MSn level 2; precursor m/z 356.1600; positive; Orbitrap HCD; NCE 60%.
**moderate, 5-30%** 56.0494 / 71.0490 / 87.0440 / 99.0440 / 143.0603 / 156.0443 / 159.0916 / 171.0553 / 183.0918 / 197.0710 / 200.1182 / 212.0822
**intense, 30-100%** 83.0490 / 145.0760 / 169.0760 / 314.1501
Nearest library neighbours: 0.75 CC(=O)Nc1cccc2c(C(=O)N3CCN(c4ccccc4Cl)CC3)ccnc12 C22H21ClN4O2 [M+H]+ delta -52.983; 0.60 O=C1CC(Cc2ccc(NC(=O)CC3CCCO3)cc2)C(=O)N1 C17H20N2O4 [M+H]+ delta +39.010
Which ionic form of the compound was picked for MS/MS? [M+H]+
Which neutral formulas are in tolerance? C17H23F2N3OS (-0.7 ppm), C19H21N3O4 (-1.4 ppm), C13H27Cl2N5O2 (-4.1 ppm), C12H26FN5O2S2 (+4.3 ppm), C13H26ClN3O6 (+4.8 ppm); 29 CHNOPSFCl formulas within 5 ppm
What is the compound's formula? C19H21N3O4
Which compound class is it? Quinolines and derivatives
Top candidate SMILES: CC(=O)Nc1cccc2c(C(=O)N3CCC4(CC3)OCCO4)ccnc12
Common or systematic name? N-(4-{1,4-DIOXA-8-AZASPIRO[4.5]DECANE-8-CARBONYL}QUINOLIN-8-YL)ACETAMIDE
